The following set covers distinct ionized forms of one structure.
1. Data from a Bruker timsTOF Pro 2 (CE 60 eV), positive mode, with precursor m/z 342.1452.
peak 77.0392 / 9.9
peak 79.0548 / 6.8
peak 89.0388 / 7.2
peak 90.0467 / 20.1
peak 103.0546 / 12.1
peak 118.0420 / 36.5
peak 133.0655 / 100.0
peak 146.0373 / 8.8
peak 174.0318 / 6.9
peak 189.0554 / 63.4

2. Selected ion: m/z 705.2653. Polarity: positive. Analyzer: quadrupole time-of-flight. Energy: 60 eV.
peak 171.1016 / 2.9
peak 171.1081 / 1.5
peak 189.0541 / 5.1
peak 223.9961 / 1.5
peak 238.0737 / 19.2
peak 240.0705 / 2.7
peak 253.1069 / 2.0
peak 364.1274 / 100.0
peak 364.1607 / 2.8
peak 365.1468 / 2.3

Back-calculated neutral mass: 341.1379 from 342.1452 as [M+H]+, 341.1380 from 705.2653 as [2M+Na]+.
What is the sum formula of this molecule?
C18H19N3O4
Identify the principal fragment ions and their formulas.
from the [2M+Na]+ precursor, 364.1274 C18H19N3NaO4+, 189.0541 C11H9O3+
Structure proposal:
COc1ccc2oc(C(=O)N3CCCC3c3nc(C)no3)c(C)c2c1
Any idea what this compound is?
5-[1-(5-methoxy-3-methyl-1-benzofuran-2-carbonyl)pyrrolidin-2-yl]-3-methyl-1,2,4-oxadiazole
